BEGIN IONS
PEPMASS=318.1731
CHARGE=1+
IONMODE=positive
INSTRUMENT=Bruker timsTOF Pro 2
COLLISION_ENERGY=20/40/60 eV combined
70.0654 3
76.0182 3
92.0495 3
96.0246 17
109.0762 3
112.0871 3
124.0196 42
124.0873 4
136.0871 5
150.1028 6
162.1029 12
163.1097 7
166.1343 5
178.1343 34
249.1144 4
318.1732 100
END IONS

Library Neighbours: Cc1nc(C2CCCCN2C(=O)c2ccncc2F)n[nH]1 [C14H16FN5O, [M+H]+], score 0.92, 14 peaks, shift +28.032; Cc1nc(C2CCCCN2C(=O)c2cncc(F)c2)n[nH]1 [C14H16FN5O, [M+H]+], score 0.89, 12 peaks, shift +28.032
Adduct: [M+H]+
Neutral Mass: 317.1652
Formula: C16H20FN5O
Smiles: CC(C)c1nc(C2CCCCN2C(=O)c2ccncc2F)n[nH]1
